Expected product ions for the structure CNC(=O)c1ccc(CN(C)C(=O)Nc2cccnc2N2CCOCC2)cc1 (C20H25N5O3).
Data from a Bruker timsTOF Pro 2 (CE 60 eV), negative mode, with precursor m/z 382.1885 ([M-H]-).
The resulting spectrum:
94.030 (7), 109.042 (3), 118.041 (13, C6H4N3-), 118.065 (11, C8H8N-), 120.056 (2, C6H6N3-), 120.081 (4, C8H10N-), 132.058 (24, C7H6N3-), 134.061 (100, C8H8NO-), 135.020 (39), 135.056 (3, C7H7N2O-), 158.036 (4, C8H4N3O-), 160.050 (10, C8H6N3O-), 175.093 (3)
